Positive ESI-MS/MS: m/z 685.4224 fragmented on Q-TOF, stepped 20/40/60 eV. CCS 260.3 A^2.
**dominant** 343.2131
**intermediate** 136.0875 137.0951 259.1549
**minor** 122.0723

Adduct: [2M+H]+
Formula: C19H26N4O2
Precursor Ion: C38H53N8O4+
Fragments: 343.2131 C19H27N4O2+; 259.1549 C14H19N4O+; 136.0875 C7H10N3+
Rdbe: 9
Groups: amide; benzene ring
Smiles: CN(C(=O)C(C)(C)C)c1ccc(OCc2nnc(C3CC3)n2C)cc1
